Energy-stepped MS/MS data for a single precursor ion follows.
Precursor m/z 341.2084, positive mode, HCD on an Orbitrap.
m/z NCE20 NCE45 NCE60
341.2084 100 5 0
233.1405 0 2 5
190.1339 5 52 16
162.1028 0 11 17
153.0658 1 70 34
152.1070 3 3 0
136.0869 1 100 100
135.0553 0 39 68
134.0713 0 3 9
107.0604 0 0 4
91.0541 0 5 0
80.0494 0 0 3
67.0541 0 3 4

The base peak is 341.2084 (C18H25N6O+) when the collision energy is low and 136.0869 (C7H10N3+) when it is high.
{"adduct": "[M+H]+", "fragments": "190.1339 C11H16N3+, 162.1028 C9H12N3+, 136.0869 C7H10N3+, 135.0553 C7H7N2O+", "formula": "C18H24N6O", "smiles": "CCc1cc(N2CCC(NC(=O)c3cc4n(n3)CCC4)CC2)ncn1"}
